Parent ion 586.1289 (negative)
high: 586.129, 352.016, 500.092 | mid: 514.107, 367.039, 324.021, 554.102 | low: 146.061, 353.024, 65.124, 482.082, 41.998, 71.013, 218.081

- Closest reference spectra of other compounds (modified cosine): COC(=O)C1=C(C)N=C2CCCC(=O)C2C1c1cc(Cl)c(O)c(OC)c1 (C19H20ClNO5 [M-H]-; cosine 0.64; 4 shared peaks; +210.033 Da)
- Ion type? [M-H]-
- Formula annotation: C32H27Cl2N3O4
- SMILES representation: c1cc(OC)cc2ccc(-c3cc(-c4cc(Cl)cc(Cl)c4)nn3C(C)c3ccc(C(=O)NCCC(=O)O)cc3)cc12
- MS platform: Orbitrap ID-X
- Energy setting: merged NCE 20/30/60
